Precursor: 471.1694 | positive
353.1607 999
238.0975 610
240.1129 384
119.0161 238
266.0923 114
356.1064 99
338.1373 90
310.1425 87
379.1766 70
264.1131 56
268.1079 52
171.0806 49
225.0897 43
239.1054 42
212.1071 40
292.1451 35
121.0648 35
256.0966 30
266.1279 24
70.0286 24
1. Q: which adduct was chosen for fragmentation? [M+H]+
2. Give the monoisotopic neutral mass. 470.1624
3. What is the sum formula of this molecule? C23H26N4O5S
4. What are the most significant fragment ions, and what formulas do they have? 353.1607 C19H21N4O3+; 240.1129 C14H14N3O+; 238.0975 C14H12N3O+
5. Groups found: amide; sulfone; methoxy; benzene ring; pyridine; morpholine; pyrazole
6. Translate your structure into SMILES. COc1ccc(-c2cc(C(=O)N3CCOCC3)c3c(C)nn(C4CCS(=O)(=O)C4)c3n2)cc1
7. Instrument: Orbitrap ID-X
8. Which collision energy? NCE 60
